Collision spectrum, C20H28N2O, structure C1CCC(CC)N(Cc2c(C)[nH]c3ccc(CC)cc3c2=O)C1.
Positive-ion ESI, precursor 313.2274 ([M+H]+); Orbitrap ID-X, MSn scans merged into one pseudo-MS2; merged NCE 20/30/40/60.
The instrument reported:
m/z 55.0542 (I 14) "C4H7+"
m/z 77.0385 (I 2) "C6H5+"
m/z 97.1011 (I 2) "C7H13+"
m/z 114.1276 (I 22) "C7H16N+"
m/z 115.0541 (I 5)
m/z 128.0619 (I 5)
m/z 129.0697 (I 2)
m/z 141.0572 (I 2) "C10H7N+"
m/z 142.0651 (I 2) "C10H8N+"
m/z 143.0729 (I 7) "C10H9N+"
m/z 146.0964 (I 2) "C10H12N+"
m/z 154.0650 (I 4) "C11H8N+"
m/z 156.0806 (I 32) "C11H10N+"
m/z 157.0884 (I 26) "C11H11N+"
m/z 172.1120 (I 26) "C12H14N+"
m/z 184.0757 (I 6) "C12H10NO+"
m/z 185.0835 (I 47) "C12H11NO+"
m/z 200.1070 (I 100) "C13H14NO+"
